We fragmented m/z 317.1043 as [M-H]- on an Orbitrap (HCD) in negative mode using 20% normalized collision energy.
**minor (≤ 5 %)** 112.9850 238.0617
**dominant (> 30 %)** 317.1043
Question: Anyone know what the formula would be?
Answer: C18H14N4O2
Question: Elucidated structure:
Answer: O=C(Nc1ccccc1NC(=O)c1ccncc1)c1ccncc1
